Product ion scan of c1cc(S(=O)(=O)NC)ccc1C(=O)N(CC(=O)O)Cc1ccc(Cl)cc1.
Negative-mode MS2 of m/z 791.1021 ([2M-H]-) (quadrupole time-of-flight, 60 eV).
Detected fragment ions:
111.001/5 "C6H4Cl-"
118.067/10 "C8H8N-"
125.016/6 "C7H6Cl-"
125.020/6
170.028/100 "C7H8NO2S-"
184.044/47
197.038/92
211.053/6
212.039/24 "C9H10NO3S-"
CCS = 266.8
